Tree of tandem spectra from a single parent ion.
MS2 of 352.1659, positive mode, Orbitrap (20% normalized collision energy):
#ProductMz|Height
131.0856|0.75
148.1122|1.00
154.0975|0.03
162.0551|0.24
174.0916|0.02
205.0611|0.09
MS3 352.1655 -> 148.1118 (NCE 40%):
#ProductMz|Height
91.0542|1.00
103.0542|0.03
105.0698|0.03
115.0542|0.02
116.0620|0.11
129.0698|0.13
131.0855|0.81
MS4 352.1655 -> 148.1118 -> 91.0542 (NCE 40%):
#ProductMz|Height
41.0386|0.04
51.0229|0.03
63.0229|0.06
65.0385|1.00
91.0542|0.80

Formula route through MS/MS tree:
C20H22N3O3+ -(C10H8N2O3)-> C10H14N+ -(C3H7N)-> C7H7+
1. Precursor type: [M+H]+
2. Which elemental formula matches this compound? C20H21N3O3
3. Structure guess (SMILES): Cn1c(=O)oc2ccc(CNC(=O)NCC3CC3c3ccccc3)cc21
